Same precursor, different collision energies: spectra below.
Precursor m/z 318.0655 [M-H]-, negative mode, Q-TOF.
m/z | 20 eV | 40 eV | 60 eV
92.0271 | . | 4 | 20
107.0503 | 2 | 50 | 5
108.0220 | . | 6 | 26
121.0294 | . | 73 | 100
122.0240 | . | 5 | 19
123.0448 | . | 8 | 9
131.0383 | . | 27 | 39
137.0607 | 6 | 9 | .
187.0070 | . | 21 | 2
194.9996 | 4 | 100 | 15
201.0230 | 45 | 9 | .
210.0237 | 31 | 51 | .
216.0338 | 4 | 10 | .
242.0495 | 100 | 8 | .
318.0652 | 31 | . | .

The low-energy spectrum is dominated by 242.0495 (C10H12NO4S-), the high-energy spectrum by 121.0294 (C7H5O2-).
{"fragments": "242.0495 C10H12NO4S-; 210.0237 C9H8NO3S-; 201.0230 C8H9O4S-; 194.9996 C8H5NO3S-; 187.0070 C7H7O4S-; 121.0294 C7H5O2-; 107.0503 C7H7O-; 92.0271 C6H4O-", "formula": "C12H17NO7S", "smiles": "COCC(NS(=O)(=O)c1ccc(OC)cc1OC)C(=O)O", "name": "2-(2,4-dimethoxybenzenesulfonamido)-3-methoxypropanoic acid"}
